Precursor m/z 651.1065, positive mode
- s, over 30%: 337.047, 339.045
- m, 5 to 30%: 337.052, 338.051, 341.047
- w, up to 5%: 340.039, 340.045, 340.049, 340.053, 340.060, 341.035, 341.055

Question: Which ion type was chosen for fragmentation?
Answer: [2M+Na]+
Question: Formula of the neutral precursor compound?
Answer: C14H16Cl2N2O2
Question: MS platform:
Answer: Bruker timsTOF Pro 2
Question: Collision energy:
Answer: 20 eV
Question: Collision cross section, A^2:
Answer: 235.1
